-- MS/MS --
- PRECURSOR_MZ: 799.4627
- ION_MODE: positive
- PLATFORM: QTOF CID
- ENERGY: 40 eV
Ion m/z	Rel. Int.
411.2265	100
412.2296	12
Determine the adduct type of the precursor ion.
[2M+Na]+
Molecular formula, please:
C22H32N2O4
